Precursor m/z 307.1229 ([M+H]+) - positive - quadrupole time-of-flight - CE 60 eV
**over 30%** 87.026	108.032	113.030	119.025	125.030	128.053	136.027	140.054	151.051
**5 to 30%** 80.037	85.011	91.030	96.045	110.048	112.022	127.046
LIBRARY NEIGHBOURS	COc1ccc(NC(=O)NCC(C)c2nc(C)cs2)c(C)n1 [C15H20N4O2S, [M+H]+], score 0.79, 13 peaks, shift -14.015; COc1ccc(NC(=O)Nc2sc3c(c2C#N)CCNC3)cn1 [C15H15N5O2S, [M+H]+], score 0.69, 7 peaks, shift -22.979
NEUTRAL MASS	306.1150
FORMULA	C14H18N4O2S
SMILES	CCc1cnc(CCNC(=O)Nc2ccc(OC)nc2)s1
